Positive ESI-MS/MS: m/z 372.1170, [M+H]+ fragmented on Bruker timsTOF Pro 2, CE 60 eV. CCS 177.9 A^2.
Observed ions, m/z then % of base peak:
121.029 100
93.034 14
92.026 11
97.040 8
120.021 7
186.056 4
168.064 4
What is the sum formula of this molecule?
C16H16F3N3O4
Output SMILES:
c1(COc2ccccc2C(=O)N2CCC(O)(C(F)(F)F)C2)noc(C)n1
Record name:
1-{2-[(5-methyl-1,2,4-oxadiazol-3-yl)methoxy]benzoyl}-3-(trifluoromethyl)pyrrolidin-3-ol
